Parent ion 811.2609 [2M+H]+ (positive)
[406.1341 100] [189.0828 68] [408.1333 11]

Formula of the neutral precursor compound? C18H20FN5O3S. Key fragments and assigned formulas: 406.1341 C18H21FN5O3S+, 189.0828 C11H10FN2+. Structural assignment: CNS(=O)(=O)c1cc(C(=O)NC(c2cccc(F)c2)c2nccn2C)n(C)c1. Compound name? N-[(3-fluorophenyl)(1-methyl-1H-imidazol-2-yl)methyl]-1-methyl-4-(methylsulfamoyl)-1H-pyrrole-2-carboxamide. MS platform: Bruker timsTOF Pro 2. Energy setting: 40 eV. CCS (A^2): 269.7.
